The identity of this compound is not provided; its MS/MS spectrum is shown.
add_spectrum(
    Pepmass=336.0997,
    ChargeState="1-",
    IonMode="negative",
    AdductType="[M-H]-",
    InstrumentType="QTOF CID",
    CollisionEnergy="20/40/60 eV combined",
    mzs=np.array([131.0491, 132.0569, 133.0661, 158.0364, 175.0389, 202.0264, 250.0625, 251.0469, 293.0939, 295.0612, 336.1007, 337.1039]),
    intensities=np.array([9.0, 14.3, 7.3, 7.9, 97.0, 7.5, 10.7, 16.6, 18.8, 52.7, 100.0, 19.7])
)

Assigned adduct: [M-H]-. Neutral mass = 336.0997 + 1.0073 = 337.1070 Da.
Candidates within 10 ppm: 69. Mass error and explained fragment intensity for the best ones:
C11H15N9O2S +0.1 ppm, 92%
C18H15N3O4 +2.1 ppm, 92%
C13H16ClN7O2 +4.7 ppm, 92%
Rather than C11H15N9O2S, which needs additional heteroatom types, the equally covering C18H15N3O4 is selected (+2.1 ppm, RDBE 13).
Can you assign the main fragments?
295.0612 C15H9N3O4-, loss of C3H5
250.0625 C14H8N3O2-, loss of C4H6O2
202.0264 C9H4N3O3-, loss of C9H10O
158.0364 C8H4N3O-, loss of C10H10O3
133.0661 C9H9O-, loss of C9H5N3O3
132.0569 C7H6N3-, loss of C11H8O4
131.0491 C9H7O-, loss of C9H7N3O3
What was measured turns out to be C=CCOc1ccc(C(=O)Nc2cccc(-c3noc(=O)[nH]3)c2)cc1, i.e. C18H15N3O4.
